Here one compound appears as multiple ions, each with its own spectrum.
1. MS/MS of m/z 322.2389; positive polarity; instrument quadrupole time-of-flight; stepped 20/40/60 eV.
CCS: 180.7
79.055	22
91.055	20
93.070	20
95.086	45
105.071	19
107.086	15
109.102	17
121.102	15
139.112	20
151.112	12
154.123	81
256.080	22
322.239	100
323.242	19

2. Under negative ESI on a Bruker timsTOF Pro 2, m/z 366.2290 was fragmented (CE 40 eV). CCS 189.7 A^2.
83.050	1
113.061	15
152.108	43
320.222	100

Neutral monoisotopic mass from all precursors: 321.2316 from 322.2389 as [M+H]+; 321.2308 from 366.2290 as [M+HCOO]-.
- Based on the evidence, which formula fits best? C19H31NO3
- Major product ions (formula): from the [M+HCOO]- precursor, 320.222 C19H30NO3-; 152.108 C9H14NO-; 113.061 C6H9O2-
- Structural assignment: O=C(CC1CC2CCC1C2)NC(C1CC1)C1(CO)CCOCC1
